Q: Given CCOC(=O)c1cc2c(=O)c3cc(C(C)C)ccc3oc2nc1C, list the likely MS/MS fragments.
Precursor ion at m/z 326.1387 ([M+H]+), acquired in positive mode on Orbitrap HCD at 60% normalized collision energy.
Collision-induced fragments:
210.0552 / 13% [C13H8NO2+] | 252.1018 / 54% [C16H14NO2+] | 256.0602 / 32% [C14H10NO4+] | 280.0968 / 19% [C17H14NO3+] | 282.0762 / 100% [C16H12NO4+] | 283.0839 / 27% [C16H13NO4+] | 298.1076 / 56% [C17H16NO4+]
